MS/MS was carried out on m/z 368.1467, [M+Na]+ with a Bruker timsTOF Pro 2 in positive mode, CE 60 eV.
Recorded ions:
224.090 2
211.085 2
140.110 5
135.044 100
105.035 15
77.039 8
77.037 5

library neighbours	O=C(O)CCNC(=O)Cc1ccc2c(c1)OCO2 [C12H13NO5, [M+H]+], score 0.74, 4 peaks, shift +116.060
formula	C19H23NO5
precursor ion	C19H23NNaO5+
diagnostic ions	135.044 = methylenedioxybenzyl or methoxybenzoyl; 77.039 = phenyl
smiles	O=C(O)C1CCC(C(=O)N(Cc2ccc3c(c2)OCO3)CC2CC2)C1
